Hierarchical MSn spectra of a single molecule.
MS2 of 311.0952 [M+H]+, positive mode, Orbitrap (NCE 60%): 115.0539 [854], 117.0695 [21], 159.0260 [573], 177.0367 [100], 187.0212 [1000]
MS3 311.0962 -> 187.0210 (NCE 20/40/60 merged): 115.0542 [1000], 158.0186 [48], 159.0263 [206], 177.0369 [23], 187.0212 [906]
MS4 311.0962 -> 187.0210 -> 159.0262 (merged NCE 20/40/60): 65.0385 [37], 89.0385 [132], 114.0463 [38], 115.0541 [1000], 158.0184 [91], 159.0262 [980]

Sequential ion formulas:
C16H15N4OS+ -(C5H8N4)-> C11H7OS+ -(CO)-> C10H7S+
Formula: C16H14N4OS
Smiles: O=C(c1ccc(-c2ccsc2)cc1)N1CC(n2nccn2)C1
